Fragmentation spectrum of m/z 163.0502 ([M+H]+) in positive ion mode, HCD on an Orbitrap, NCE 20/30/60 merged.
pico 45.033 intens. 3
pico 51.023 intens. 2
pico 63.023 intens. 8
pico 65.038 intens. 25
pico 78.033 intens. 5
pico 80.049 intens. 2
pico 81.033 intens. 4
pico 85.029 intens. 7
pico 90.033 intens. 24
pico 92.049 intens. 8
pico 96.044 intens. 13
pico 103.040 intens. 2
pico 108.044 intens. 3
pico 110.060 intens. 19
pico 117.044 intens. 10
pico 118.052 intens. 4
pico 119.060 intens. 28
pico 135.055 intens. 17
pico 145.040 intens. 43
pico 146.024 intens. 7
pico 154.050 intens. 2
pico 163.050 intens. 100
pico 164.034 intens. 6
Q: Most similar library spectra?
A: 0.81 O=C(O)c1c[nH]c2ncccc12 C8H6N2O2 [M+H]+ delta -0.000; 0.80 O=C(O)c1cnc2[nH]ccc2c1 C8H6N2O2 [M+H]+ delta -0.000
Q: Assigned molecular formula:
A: C8H6N2O2
Q: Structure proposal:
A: O=C(O)c1cnn2ccccc12
Q: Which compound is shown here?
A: Pyrazolo[1,5-a]pyridine-3-carboxylic acid
